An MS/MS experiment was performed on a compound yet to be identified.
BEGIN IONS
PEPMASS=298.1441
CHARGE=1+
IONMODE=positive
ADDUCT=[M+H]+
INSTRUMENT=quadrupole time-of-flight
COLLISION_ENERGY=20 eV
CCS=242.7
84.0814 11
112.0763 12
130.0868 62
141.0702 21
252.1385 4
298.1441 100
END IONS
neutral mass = 297.1365
precursor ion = C18H20NO3+
fragments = 141.0702 C11H9+; 130.0868 C6H12NO2+; 112.0763 C6H10NO+
formula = C18H19NO3
rdbe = 10
groups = carboxylic acid; amide; benzene ring; pyrrolidine
smiles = CC1(C(=O)O)CCN(C(=O)Cc2cccc3ccccc23)C1
